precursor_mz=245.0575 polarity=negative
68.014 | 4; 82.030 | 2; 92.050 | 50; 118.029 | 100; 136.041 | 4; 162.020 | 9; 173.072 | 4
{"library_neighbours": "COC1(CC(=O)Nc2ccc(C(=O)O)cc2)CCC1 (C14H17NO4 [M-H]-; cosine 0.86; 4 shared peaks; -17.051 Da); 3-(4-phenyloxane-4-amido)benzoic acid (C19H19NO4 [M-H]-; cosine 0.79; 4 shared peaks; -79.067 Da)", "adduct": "[M-H]-", "formula": "C12H10N2O4", "precursor_ion": "C12H9N2O4-", "fragments": "173.072 C10H9N2O-; 162.020 C8H4NO3-; 136.041 C7H6NO2-; 118.029 C7H4NO-; 92.050 C6H6N-", "smiles": "O=C(Cc1ccon1)Nc1ccc(C(=O)O)cc1", "instrument": "Bruker timsTOF Pro 2", "collision_energy": "40 eV", "ccs": "153.3"}
